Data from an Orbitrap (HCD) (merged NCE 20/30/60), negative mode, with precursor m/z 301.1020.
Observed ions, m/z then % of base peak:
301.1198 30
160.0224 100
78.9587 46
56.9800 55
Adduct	[M-H]-
Neutral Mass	302.1089
Formula	C16H18N2O2S
Groups	amide, benzene ring, thiazole
Smiles	CC1(NC(=O)c2cnc(-c3ccccc3)s2)CCOCC1
